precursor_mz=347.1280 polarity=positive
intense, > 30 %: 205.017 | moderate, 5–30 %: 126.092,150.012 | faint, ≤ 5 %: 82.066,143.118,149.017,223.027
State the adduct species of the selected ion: [M+H]+. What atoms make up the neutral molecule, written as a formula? C17H19ClN4O2. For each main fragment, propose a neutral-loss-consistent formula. 205.017 C10H6ClN2O+, 126.092 C7H12NO+. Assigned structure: NC(=O)CC1CCN(C(=O)c2cc(-c3ccccc3Cl)[nH]n2)CC1. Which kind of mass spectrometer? Bruker timsTOF Pro 2. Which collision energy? 40 eV. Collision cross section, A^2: 184.8.
